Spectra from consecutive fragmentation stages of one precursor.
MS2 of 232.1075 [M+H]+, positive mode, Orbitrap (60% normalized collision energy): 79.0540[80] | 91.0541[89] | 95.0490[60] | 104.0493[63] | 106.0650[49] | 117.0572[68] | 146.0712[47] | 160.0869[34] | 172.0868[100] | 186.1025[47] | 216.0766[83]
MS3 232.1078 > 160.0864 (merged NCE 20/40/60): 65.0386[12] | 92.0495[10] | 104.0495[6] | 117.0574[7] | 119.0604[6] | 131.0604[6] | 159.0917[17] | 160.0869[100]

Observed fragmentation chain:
C12H14N3O2+ -(C3H4O2)-> C9H10N3+
{"formula": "C12H13N3O2", "smiles": "Cc1nn(C)c2nc(C3CC3)cc(C(=O)O)c12", "name": "6-cyclopropyl-1,3-dimethyl-1H-pyrazolo[3,4-b]pyridine-4-carboxylic acid"}
